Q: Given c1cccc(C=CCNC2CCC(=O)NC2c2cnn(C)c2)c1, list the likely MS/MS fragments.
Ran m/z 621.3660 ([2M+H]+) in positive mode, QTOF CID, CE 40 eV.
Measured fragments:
| 95.062 | 46 | [C5H7N2+]
| 117.071 | 1000 | [C9H9+]
| 277.133 | 115 | [C18H17N2O+]
| 294.161 | 239 | [C18H20N3O+]
| 311.189 | 138 | [C18H23N4O+]
CCS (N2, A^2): 253.2
